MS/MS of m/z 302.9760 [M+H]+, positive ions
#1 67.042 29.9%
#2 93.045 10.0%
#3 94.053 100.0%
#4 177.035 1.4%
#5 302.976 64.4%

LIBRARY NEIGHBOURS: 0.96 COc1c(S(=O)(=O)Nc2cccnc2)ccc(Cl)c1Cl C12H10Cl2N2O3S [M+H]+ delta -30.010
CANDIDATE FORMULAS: C11H8Cl2N2O2S (+1.2 ppm), C12H5F3O2S2 (+1.4 ppm), C11HF3O7 (+4.3 ppm); 61 CHNOPSFCl formulas within 10 ppm
FORMULA: C11H8Cl2N2O2S
FRAGMENTS: 94.053 C5H6N2+, 93.045 C5H5N2+
SMILES: O=S(=O)(Nc1cccnc1)c1cc(Cl)ccc1Cl
NAME: 2,5-dichloro-N-(pyridin-3-yl)benzene-1-sulfonamide
INSTRUMENT: Bruker timsTOF Pro 2
COLLISION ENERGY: stepped 20/40/60 eV
CCS: 164.4
